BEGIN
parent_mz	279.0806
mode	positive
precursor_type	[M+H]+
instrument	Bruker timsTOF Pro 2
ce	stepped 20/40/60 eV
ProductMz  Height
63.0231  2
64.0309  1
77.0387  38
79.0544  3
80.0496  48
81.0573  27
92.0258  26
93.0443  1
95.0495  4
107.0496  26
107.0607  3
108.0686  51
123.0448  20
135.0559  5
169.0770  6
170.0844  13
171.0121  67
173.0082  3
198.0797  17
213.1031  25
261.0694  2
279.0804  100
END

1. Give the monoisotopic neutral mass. 278.0725
2. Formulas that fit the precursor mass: C13H12ClFN4 (-0.5 ppm), C10H15FN2O4S (-1.2 ppm), C13H14N2O3S (+2.9 ppm); 42 CHNOPSFCl formulas within 10 ppm
3. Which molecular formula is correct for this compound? C13H14N2O3S
4. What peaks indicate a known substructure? 77.0387 = phenyl
5. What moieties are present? methoxy, sulfonamide, benzene ring, pyridine
6. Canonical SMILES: COc1ccc(S(=O)(=O)Nc2cc(C)ccn2)cc1
